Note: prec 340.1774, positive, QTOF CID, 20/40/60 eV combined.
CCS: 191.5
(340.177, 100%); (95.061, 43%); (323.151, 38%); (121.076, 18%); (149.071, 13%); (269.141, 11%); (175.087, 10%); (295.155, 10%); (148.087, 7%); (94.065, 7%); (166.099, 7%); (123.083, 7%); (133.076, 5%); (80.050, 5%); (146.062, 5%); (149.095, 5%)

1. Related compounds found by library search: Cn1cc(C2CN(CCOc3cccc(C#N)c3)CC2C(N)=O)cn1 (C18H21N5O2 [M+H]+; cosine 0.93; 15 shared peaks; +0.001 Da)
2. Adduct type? [M+H]+
3. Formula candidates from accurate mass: C18H21N5O2 (+1.8 ppm), C16H26N3O3P (-3.1 ppm), C15H25ClF3N3 (+3.6 ppm), C15H22F5N3 (-9.6 ppm); 33 CHNOPSFCl formulas within 10 ppm
4. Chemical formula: C18H21N5O2
5. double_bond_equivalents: 11
6. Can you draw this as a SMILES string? Cn1cc(C2CN(CCOc3ccc(C#N)cc3)CC2C(N)=O)cn1
